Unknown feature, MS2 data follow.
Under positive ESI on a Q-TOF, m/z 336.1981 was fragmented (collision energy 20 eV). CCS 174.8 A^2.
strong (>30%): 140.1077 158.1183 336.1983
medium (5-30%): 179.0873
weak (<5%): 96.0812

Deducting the [M+H]+ adduct from the precursor gives 336.1981 - 1.0073 = 335.1908 Da.
Accurate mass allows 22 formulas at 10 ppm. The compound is C19H26FNO3 (+3.4 ppm, 7 rings plus double bonds).
Fragments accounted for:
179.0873 C11H12FO+, loss of C8H15NO2
158.1183 C8H16NO2+, loss of C11H11FO
140.1077 C8H14NO+, loss of C11H13FO2
Fragments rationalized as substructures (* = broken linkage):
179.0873 *C(=O)CC(C)Cc1cccc(F)c1
158.1183 *N1CCCC(CCC(=O)O)C1
It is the C19H26FNO3 compound drawn as CC(CC(=O)N1CCCC(CCC(=O)O)C1)Cc1cccc(F)c1.
